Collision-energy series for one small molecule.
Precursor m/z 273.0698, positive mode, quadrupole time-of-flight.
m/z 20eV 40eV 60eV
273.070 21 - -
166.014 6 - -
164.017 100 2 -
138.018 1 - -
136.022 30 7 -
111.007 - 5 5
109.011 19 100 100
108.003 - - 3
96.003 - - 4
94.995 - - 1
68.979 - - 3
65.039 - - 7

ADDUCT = [M+H]+
FRAGMENTS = 164.017 C8H6NOS+, 136.022 C7H6NS+
FORMULA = C14H12N2O2S
SMILES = c1(-c2cccs2)nc(Cn2ccc(C)cc2=O)co1
